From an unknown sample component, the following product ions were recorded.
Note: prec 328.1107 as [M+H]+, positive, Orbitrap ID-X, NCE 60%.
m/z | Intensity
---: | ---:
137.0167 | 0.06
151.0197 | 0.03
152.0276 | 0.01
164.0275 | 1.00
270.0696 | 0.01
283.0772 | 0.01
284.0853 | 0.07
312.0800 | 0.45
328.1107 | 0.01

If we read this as [M+H]+, the neutral should be 328.1107 - 1.0073 = 327.1034 Da.
At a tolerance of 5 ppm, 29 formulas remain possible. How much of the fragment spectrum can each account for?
C12H18ClN7S +0.4 ppm, 100%
C15H19FNO4P -0.5 ppm, 100%
C16H19ClFNO3 -1.0 ppm, 100%
C17H17N3O2S -2.2 ppm, 100%
On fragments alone C17H17N3O2S and C12H18ClN7S are a draw. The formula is C17H17N3O2S (-2.2 ppm, RDBE 11).
With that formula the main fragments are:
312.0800 C16H14N3O2S+, loss of CH4
284.0853 C15H14N3OS+, loss of C2H4O
164.0275 C7H6N3S+, loss of C10H12O2
137.0167 C6H5N2S+, loss of C11H13NO2
Q: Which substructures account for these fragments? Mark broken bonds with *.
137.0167 *c1nc2cnccc2s1
ID: c1nccc2sc(N3CCc4cc(OC)c(OC)cc4C3)nc12  FORMULA: C17H17N3O2S
